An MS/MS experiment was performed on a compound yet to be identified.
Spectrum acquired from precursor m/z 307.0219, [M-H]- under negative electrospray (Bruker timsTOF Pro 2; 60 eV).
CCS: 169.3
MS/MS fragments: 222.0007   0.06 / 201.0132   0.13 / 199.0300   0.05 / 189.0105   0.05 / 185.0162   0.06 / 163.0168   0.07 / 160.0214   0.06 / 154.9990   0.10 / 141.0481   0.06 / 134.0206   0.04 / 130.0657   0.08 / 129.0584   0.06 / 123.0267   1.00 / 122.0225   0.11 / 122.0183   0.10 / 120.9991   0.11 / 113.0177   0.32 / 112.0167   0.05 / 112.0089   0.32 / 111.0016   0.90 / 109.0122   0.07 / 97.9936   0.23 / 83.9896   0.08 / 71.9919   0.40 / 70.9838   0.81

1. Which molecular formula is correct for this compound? C13H12N2O3S2
2. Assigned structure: O=C(O)c1csc(CNC(=O)c2sccc2C2CC2)n1
